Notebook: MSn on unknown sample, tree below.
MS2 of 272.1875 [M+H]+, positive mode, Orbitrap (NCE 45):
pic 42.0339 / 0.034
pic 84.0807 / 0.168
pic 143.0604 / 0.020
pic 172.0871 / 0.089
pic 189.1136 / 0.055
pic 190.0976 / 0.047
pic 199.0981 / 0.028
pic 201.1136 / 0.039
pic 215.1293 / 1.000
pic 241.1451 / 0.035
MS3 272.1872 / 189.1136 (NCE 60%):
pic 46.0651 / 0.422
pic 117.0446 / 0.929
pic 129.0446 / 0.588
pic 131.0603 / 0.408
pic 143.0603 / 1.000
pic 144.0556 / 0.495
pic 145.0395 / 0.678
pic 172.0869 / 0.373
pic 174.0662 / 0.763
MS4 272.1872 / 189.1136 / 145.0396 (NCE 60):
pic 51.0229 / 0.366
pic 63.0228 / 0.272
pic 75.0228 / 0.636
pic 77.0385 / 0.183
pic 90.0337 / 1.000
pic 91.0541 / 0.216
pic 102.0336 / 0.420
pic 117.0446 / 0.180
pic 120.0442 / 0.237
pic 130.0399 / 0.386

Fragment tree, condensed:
C15H22N5+, minus C5H9N gives C10H13N4+
Formula	C15H21N5
Smiles	CN1CCN(c2nc(N(C)C)c3ccccc3n2)CC1
